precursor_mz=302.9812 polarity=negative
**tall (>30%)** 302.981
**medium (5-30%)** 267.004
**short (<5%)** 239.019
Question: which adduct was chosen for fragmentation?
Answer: [M-H]-
Question: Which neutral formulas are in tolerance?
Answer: C11H7ClF2N2O2S (0.0 ppm), C9H3F3N4O3S (+2.2 ppm), C14H6ClFN2OS (+3.7 ppm), C8H8ClF3N2O3S (-3.8 ppm), C10H6ClFN2O6 (-4.5 ppm); 33 CHNOPSFCl formulas within 5 ppm
Question: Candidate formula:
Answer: C11H7ClF2N2O2S
Question: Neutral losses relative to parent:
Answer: ClH (hydrogen chloride) to 267.004
Question: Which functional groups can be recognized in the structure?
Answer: aniline nitrogen; sulfonamide; benzene ring; pyridine; aryl fluoride; aryl chloride
Question: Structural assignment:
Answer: c1(S(=O)(=O)Nc2ccc(F)c(F)c2)cccnc1Cl
Question: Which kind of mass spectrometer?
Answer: Orbitrap ID-X
Question: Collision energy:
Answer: 20% (normalized)
